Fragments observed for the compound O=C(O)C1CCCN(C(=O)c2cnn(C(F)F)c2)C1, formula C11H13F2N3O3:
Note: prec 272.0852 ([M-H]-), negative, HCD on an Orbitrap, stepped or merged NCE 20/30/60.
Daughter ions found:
49.0079 <26> [C4H-]
50.0031 <44> [C3N-]
65.9980 <7> [C3NO-]
107.0246 <7> [C5H3N2O-]
120.0199 <49> [C5H2N3O-]
134.0355 <12> [C6H4N3O-]
188.0824 <12> [C10H10N3O-]
204.0773 <26> [C10H10N3O2-]
205.0613 <49> [C10H9N2O3-]
228.0950 <31> [C10H12F2N3O-]
232.0723 <13> [C11H10N3O3-]
272.0849 <100> [C11H12F2N3O3-]
